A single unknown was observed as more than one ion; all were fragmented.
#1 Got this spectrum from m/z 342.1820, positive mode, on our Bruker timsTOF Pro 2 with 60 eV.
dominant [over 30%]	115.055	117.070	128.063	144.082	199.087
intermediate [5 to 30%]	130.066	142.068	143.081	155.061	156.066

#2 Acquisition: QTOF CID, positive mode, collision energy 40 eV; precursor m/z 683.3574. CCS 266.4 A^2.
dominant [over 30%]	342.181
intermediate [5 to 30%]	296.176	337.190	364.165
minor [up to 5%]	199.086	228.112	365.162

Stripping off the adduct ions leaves 341.1747 from 342.1820 as [M+H]+; 341.1751 from 683.3574 as [2M+H]+.
FORMULA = C19H23N3O3
FRAGMENTS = from the [M+H]+ precursor, 199.087 C12H11N2O+; 156.066 C7H10NO3+; 155.061 C10H7N2+; 142.068 C10H8N+
SMILES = Cc1ccc(-c2cc(C(=O)N3CCC(C)(C(=O)O)CC3)n[nH]2)c(C)c1
NAME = 1-[5-(2,4-dimethylphenyl)-1H-pyrazole-3-carbonyl]-4-methylpiperidine-4-carboxylic acid
